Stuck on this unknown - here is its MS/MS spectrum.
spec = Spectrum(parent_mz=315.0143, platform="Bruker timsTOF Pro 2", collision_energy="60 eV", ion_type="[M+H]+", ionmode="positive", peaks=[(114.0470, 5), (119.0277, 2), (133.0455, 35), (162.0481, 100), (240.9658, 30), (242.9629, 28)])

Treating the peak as [M+H]+ leaves a neutral of 315.0143 - 1.0073 = 314.0070 Da.
Elemental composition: C12H12BrFN2O2, +1.3 ppm, RDBE 7.
Fragment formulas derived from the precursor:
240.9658 C10H7BrFO+, loss of C2H6N2O
162.0481 C10H7FO+, loss of C2H6BrN2O
133.0455 C9H6F+, loss of C3H7BrN2O2
Putative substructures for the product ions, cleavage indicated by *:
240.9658 *C1CC(*)(C)Oc2c(F)cc(Br)cc21
We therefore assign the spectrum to CN1C(=O)NC2CC1(C)Oc1c(F)cc(Br)cc12, a compound of formula C12H12BrFN2O2.
No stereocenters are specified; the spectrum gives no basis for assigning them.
